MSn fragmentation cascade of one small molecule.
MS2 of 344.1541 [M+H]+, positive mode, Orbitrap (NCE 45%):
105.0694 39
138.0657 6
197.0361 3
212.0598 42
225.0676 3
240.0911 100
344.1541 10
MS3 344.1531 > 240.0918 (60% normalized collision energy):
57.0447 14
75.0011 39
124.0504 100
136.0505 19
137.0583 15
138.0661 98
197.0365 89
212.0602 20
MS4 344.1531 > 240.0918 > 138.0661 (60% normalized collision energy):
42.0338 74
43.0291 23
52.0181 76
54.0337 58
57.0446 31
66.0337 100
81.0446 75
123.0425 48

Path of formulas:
C17H22N5OS+ -(C8H8)-> C9H14N5OS+
formula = C17H21N5OS
smiles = CCn1c(SCCc2ccccc2)nnc1-c1cn(C)nc1OC
